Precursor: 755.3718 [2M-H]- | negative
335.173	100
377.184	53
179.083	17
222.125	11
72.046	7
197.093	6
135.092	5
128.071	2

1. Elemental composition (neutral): C18H26N4O5
2. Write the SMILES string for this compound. C1CCC(n2nccc2C(=O)N2CCOC(CN(CC(=O)O)C(C)=O)C2)C1
3. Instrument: Bruker timsTOF Pro 2
4. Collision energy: 60 eV
5. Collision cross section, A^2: 266.3
